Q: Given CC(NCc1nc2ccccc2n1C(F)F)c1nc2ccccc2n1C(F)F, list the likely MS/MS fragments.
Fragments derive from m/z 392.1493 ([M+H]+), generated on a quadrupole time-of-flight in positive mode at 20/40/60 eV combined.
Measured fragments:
strong (>30%): 181.0585 [C9H7F2N2+] 224.1010 [C11H12F2N3+]
medium (5-30%): 119.0613 [C7H7N2+] 145.0771 [C9H9N2+] 161.0521 [C9H6FN2+] 169.0584 [C8H7F2N2+] 195.0742 [C10H9F2N2+] 204.0943 [C11H11FN3+] 392.1505 [C19H18F4N5+]
weak (<5%): 131.0613 [C8H7N2+] 184.0879 [C11H10N3+] 352.1382 [C19H16F2N5+]
